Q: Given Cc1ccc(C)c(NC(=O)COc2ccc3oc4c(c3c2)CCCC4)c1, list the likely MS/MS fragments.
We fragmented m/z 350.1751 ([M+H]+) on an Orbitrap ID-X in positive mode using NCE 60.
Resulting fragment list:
67.0539 10
91.0540 32 C7H7+
107.0489 18
107.0853 8 C8H11+
117.0698 9 C9H9+
120.0806 100 C8H10N+
122.0961 10 C8H12N+
128.0619 12 C10H8+
134.0963 89 C9H12N+
145.0646 14 C10H9O+
145.1009 9 C11H13+
160.0519 58 C10H8O2+
161.0959 7 C11H13O+
171.0805 13 C12H11O+
173.0963 57 C12H13O+
187.0755 13 C12H11O2+
188.0833 25 C12H12O2+
189.0912 53 C12H13O2+
201.0913 45 C13H13O2+
